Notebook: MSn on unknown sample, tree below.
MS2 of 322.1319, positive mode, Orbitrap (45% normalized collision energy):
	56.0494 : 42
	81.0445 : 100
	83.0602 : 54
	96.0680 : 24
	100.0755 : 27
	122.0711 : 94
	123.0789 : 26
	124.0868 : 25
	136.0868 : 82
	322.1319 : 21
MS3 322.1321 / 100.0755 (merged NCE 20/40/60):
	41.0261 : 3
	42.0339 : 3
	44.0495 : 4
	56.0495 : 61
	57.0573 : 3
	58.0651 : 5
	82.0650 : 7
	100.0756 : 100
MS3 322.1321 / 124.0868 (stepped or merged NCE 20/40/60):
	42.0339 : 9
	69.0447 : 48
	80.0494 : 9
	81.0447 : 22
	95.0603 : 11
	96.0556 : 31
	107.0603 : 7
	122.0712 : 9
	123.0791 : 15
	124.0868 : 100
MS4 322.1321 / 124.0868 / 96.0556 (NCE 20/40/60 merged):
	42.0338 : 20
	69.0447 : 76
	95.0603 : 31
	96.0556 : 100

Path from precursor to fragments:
C16H21ClN3O2+, minus C11H11ClN2O gives C5H10NO+
C16H21ClN3O2+, minus C10H11ClO2 gives C6H10N3+, minus C2H4 gives C4H6N3+
Q: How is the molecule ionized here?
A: [M+H]+
Q: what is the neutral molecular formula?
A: C16H20ClN3O2
Q: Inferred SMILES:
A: c1(C)ccc(Cl)c(OCC(O)CN2CCn3cncc3C2)c1
